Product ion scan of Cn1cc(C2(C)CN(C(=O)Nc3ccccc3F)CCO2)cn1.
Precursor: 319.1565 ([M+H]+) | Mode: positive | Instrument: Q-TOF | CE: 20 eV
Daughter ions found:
98.061	2	C5H8NO+
100.076	8	C5H10NO+
126.055	4	C6H8NO2+
137.095	4
139.087	5
180.114	3	C9H14N3O+
182.130	100
190.098	5
208.109	28	C10H14N3O2+
237.104	13	C12H14FN2O2+
301.147	2	C16H18FN4O+
319.157	27	C16H20FN4O2+
